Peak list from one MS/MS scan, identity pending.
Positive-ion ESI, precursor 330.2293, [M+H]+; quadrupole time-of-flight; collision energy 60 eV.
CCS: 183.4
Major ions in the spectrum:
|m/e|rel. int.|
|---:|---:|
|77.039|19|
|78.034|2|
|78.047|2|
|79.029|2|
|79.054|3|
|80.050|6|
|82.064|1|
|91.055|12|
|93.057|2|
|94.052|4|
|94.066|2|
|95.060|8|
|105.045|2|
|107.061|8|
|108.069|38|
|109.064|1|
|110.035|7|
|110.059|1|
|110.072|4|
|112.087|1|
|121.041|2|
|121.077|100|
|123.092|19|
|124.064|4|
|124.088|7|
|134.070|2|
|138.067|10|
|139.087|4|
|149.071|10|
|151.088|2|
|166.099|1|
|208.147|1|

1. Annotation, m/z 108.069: C6H8N2+
2. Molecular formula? C18H27N5O
3. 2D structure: CCc1nnc(C)cc1C(=O)Nc1cnn(CCC(C)C)c1CC
